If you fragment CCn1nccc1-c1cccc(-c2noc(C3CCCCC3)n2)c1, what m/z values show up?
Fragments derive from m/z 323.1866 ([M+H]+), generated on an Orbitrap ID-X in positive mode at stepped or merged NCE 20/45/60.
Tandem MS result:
major (> 30 %)	55.0541 83.0852 323.1867
moderate (5–30 %)	185.0822 198.1026 213.1136 214.0977
minor (≤ 5 %)	186.0663
